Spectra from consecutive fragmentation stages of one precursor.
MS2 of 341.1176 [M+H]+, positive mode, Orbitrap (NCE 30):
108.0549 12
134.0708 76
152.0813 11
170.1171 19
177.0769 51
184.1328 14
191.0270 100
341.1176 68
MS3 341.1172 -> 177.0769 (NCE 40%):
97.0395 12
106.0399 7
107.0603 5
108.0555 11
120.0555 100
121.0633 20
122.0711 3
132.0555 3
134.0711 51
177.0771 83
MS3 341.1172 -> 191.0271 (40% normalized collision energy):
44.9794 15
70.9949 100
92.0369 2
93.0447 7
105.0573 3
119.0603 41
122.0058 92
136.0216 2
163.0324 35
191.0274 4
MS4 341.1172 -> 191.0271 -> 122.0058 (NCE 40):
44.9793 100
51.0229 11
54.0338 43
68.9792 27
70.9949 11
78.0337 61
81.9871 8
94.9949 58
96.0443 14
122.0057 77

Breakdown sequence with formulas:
C16H17N6OS+ -(C8H8N2S)-> C8H9N4O+
C16H17N6OS+ -(C7H10N4)-> C9H7N2OS+
{"formula": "C16H16N6OS", "smiles": "s1c(-n2cccc2)nc(C)c1C(=O)N1CC(Nc2ncccn2)C1"}
